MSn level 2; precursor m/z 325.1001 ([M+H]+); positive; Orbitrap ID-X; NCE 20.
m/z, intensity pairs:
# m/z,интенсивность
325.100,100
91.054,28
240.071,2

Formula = C18H16N2O2S
Smiles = O=C1OCCC1Sc1nc2ccccc2n1Cc1ccccc1
